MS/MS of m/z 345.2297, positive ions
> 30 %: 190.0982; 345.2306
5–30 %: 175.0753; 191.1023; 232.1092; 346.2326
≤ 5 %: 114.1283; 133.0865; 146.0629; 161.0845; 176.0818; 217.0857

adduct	[M+H]+
neutral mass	344.2212
formula	C19H28N4O2
precursor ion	C19H29N4O2+
fragments	232.1092 C12H14N3O2+; 190.0982 C10H12N3O+; 114.1283 C7H16N+
smiles	Cc1nc2c(c(C)c1CCC(=O)N1CCCCC(C)C1)c(=O)[nH]n2C
instrument	Bruker timsTOF Pro 2
collision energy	20/40/60 eV combined
